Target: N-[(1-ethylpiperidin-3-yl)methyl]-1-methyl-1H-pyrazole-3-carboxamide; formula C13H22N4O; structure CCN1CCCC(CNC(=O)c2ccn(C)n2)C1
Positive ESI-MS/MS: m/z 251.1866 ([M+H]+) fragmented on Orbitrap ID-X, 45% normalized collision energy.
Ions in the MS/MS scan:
| m/z | rel. int. |
|---|---|
| 58.0653 | 17 |
| 72.0809 | 49 |
| 109.0400 | 100 |
| 111.0556 | 31 |
| 112.1124 | 24 |
| 124.1125 | 23 |
| 126.1281 | 53 |
